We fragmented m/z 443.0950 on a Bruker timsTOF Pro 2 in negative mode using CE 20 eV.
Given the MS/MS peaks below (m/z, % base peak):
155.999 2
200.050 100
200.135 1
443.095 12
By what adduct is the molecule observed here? [M-H]-
Candidate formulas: C21H21ClN4O3S (0.0 ppm), C14H20F3N4O7P (+0.2 ppm), C13H25ClN6O5S2 (+1.4 ppm), C30H12N4O (+2.6 ppm), C15H29Cl2F3N2OS2 (-6.2 ppm); 340 CHNOPSFCl formulas within 10 ppm
Write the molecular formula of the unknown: C21H21ClN4O3S
Ion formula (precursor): C21H20ClN4O3S-
Top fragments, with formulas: 200.050 C7H10N3O2S-
Anyone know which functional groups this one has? sulfonamide; urea; benzene ring; pyridine; aryl chloride
Tentative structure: CN(C)S(=O)(=O)c1ccc(NC(=O)NC(c2ccccc2)c2cccc(Cl)c2)nc1
